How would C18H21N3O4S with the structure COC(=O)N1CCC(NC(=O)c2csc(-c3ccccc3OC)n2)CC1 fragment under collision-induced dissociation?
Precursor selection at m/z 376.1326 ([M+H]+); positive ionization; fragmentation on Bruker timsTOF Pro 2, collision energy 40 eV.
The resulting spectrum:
70.0655|0.07(C4H8N+) 82.0656|0.03(C5H8N+) 98.0968|0.02(C6H12N+) 110.0606|0.03(C6H8NO+) 137.0062|0.02
142.0871|0.18(C7H12NO2+) 146.0607|0.03 190.0324|0.12(C10H8NOS+) 217.0433|0.16(C11H9N2OS+) 218.0276|1.00(C11H8NO2S+)
220.0256|0.07 344.1061|0.03(C17H18N3O3S+)
